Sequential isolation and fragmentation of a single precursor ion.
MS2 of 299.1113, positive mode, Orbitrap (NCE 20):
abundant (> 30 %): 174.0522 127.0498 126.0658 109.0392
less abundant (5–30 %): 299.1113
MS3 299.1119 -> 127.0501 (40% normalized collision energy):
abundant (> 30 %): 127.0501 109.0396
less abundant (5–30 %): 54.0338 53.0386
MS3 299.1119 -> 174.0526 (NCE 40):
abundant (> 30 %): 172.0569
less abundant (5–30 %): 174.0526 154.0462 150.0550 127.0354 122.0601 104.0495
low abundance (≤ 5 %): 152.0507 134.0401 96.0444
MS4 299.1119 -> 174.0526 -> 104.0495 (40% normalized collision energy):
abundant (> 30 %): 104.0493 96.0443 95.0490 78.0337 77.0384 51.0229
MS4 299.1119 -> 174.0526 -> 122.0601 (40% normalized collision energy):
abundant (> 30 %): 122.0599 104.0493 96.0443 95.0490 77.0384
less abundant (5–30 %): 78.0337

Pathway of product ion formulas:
C13H14F3N4O+ -(C5H7N3O)-> C8H7F3N+ -(CHF3)-> C7H6N+
1. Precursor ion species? [M+H]+
2. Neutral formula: C13H13F3N4O
3. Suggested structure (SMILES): Cc1cc(C(=O)NC(C)c2ccc(C(F)(F)F)nc2)n[nH]1
